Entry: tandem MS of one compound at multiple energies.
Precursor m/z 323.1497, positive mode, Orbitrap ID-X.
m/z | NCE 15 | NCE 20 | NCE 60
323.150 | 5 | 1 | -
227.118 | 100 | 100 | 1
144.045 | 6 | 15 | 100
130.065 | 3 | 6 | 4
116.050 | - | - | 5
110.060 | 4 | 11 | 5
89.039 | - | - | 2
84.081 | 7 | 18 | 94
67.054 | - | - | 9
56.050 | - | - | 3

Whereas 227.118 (C14H15N2O+) is the most intense fragment under gentle conditions, 144.045 (C9H6NO+) prevails under harsh ones.
Q: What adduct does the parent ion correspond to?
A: [M+H]+
Q: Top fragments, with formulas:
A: 227.118 C14H15N2O+; 144.045 C9H6NO+; 110.060 C6H8NO+; 84.081 C5H10N+
Q: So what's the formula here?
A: C18H18N4O2
Q: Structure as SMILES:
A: O=C(c1cc2ccccc2[nH]1)N1CCCC(Oc2cnccn2)C1
